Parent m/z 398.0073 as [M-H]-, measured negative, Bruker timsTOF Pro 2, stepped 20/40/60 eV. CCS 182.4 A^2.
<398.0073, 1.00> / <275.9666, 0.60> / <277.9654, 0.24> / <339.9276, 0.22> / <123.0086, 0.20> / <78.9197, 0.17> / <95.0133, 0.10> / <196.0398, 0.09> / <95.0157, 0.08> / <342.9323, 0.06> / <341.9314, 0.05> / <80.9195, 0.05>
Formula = C16H18BrNO4S
Precursor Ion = C16H17BrNO4S-
Fragments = 339.9276 C12H7BrNO4S-, 78.9197 Br-
Diagnostic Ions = 78.9197 = bromide
Smiles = CCOc1ccc(OCC)c(S(=O)(=O)Nc2ccc(Br)cc2)c1
